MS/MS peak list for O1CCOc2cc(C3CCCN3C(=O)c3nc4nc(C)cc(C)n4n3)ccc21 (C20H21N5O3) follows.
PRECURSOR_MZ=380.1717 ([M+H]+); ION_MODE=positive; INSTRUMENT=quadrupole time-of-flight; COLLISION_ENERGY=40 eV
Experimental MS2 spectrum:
Masse 189.092 Int. 1.00 "C12H13O2+" / Masse 175.062 Int. 0.50 "C8H7N4O+" / Masse 174.068 Int. 0.24 / Masse 117.070 Int. 0.17 "C9H9+" / Masse 145.065 Int. 0.11 "C10H9O+" / Masse 149.060 Int. 0.09 "C9H9O2+" / Masse 133.065 Int. 0.07 "C9H9O+" / Masse 244.120 Int. 0.07 "C12H14N5O+"
Collision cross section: 186.9
